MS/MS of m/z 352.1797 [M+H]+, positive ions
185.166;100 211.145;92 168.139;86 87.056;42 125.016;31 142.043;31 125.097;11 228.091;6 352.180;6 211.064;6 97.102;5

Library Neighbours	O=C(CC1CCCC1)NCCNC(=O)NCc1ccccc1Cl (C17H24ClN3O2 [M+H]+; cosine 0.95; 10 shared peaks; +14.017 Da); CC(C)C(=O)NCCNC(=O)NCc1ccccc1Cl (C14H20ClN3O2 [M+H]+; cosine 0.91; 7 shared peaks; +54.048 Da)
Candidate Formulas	C11H25F4N5OS (+2.4 ppm), C18H26ClN3O2 (+3.0 ppm), C14H30N3O3PS (-6.1 ppm), C21H22FN3O (-6.5 ppm); 40 CHNOPSFCl formulas within 10 ppm
Formula	C18H26ClN3O2
Smiles	O=C(CC1CCCCC1)NCCNC(=O)NCc1ccc(Cl)cc1
Instrument	Bruker timsTOF Pro 2
Collision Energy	20 eV
Ccs	195.1
